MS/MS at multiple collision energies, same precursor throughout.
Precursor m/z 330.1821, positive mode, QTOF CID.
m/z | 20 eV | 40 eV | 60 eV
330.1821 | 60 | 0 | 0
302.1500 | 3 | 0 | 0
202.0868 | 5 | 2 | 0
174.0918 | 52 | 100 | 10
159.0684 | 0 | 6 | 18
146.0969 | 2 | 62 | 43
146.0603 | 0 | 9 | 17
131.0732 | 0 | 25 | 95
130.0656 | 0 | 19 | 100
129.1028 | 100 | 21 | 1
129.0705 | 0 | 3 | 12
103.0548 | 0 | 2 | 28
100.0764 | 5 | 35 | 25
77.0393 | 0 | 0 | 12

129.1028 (C6H13N2O+) dominates at low energy and 130.0656 (C9H8N+) at high energy.
- Ionization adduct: [M+H]+
- Label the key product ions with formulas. 174.0918 C11H12NO+; 159.0684 C10H9NO+; 146.0969 C10H12N+; 146.0603 C9H8NO+; 131.0732 C9H9N+; 130.0656 C9H8N+; 129.1028 C6H13N2O+; 100.0764 C5H10NO+
- Empirical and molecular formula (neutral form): C18H23N3O3
- Annotation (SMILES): CCNC(=O)C1CN(C(=O)Cc2c[nH]c3cccc(OCC)c23)C1
